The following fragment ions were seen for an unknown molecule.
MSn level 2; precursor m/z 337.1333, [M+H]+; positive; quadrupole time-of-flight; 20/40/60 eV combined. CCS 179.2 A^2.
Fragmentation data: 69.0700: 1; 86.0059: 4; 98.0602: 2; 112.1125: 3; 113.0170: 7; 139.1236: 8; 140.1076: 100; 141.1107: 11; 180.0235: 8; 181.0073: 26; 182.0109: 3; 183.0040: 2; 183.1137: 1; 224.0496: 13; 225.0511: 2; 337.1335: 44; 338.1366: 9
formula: C15H20N4O3S
smiles: O=C(NCCN1CCCCCC1=O)c1cnc2n(c1=O)CCS2
name: 5-oxo-N-[2-(2-oxoazepan-1-yl)ethyl]-2H,3H,5H-[1,3]thiazolo[3,2-a]pyrimidine-6-carboxamide
